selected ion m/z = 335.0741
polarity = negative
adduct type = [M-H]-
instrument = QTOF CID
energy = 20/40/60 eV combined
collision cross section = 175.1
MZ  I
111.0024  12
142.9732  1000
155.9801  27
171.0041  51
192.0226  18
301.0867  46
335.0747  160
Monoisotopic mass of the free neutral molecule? 336.0812. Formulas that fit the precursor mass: C15H17ClN4OS (+0.6 ppm), C10H12ClF3N8 (-3.5 ppm), C14H21ClO5S (+4.6 ppm); 103 CHNOPSFCl formulas within 10 ppm. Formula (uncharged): C15H17ClN4OS. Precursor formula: C15H16ClN4OS-. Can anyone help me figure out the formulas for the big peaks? 171.0041 C8H8ClS-; 142.9732 C6H4ClS-. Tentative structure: CC(Sc1ccc(Cl)cc1)C(=O)NCc1nnc2n1CCC2.
